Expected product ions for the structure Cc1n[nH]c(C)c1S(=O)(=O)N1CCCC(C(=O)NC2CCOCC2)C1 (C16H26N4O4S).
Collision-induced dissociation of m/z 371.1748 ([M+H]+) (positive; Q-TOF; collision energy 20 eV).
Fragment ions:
x <- c(371.176, 242.097, 275.107, 270.091, 85.066, 111.092, 191.049, 287.118, 269.107, 102.092, 159.023, 190.134, 195.150, 97.077)
h <- c(100, 28, 28, 22, 7, 4, 4, 4, 2, 2, 2, 2, 2, 2)
assignment <- c("C16H27N4O4S+", "C10H16N3O2S+", "C11H19N2O4S+", "C11H16N3O3S+", "C5H9O+", "C6H11N2+", NA, "C11H19N4O3S+", "C11H17N4O2S+", "C5H12NO+", NA, NA, "C11H19N2O+", "C5H9N2+")
CCS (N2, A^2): 187.0
